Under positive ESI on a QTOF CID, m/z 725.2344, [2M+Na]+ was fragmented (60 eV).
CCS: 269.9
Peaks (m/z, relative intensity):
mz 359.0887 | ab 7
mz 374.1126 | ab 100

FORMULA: C19H17N3O4
